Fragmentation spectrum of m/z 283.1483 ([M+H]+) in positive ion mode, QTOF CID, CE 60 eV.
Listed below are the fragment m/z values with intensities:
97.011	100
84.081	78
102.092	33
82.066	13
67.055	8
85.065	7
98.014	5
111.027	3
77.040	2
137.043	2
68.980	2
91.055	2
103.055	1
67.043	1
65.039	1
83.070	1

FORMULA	C14H22N2O2S
SMILES	C(C)(CNC(=O)N1CCCC1CO)Cc1cccs1
